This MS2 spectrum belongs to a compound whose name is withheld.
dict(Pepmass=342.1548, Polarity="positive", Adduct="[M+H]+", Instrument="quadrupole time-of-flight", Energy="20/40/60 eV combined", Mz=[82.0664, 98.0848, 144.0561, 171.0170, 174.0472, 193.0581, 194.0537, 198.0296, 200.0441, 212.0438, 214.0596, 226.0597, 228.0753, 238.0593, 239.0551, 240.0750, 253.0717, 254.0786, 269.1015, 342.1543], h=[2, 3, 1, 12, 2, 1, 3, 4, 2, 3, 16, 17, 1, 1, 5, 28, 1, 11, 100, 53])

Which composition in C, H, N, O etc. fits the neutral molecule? C15H18F3N5O. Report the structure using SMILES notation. CCNC(=O)CN1CCN(c2nc(C(F)(F)F)ccc2C#N)CC1.
